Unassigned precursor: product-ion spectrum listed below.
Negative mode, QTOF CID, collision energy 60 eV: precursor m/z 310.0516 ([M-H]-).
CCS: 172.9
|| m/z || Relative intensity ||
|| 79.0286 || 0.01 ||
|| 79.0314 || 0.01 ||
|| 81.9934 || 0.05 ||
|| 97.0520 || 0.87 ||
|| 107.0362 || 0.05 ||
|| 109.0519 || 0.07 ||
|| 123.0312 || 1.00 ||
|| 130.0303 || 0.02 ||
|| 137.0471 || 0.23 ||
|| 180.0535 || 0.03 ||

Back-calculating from [M-H]-, 310.0516 + 1.0073 yields a neutral mass of 311.0589 Da.
Taking C12H11ClFN5O2 from the 67 candidates at 10 ppm (+1.1 ppm error, RDBE 9).
What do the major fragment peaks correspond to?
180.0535 C6H6N5O2-, loss of C6H4ClF
137.0471 C5H5N4O-, loss of C7H5ClFNO
123.0312 C4H3N4O-, loss of C8H7ClFNO
109.0519 C4H5N4-, loss of C8H5ClFNO2
107.0362 C4H3N4-, loss of C8H7ClFNO2
97.0520 C3H5N4-, loss of C9H5ClFNO2
81.9934 C3NO2-, loss of C9H10ClFN4
Identification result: 2-[(2-chloro-6-fluorophenyl)formamido]-N-(5-methyl-1H-1,2,4-triazol-3-yl)acetamide (C12H11ClFN5O2) with SMILES C(NC(=O)c1c(F)cccc1Cl)C(=O)Nc1n[nH]c(C)n1.
